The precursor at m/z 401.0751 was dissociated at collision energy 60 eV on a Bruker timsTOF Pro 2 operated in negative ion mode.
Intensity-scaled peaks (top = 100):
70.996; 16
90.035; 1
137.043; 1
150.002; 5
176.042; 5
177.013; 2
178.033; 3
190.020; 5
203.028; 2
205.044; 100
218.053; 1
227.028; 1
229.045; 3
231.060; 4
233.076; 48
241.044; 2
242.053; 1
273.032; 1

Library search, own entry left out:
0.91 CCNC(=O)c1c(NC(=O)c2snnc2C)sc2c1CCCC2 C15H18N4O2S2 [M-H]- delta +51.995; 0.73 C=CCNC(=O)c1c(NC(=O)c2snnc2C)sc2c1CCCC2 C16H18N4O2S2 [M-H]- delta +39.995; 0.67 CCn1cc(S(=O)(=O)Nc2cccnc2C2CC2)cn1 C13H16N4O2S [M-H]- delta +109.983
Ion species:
[M-H]-
Monoisotopic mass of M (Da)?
402.0820
Which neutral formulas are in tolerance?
C18H18N4O3S2 (+0.9 ppm), C17H20ClFN2O4S (+1.8 ppm), C17H23Cl2F3OS (+6.2 ppm); 231 CHNOPSFCl formulas within 10 ppm
Which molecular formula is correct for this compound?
C18H18N4O3S2
Which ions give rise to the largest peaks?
233.076 C12H13N2OS-, 205.044 C10H9N2OS-, 176.042 C9H8N2S-
SMILES:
Cc1nnsc1C(=O)Nc1sc2c(c1C(=O)NCc1ccco1)CCCC2
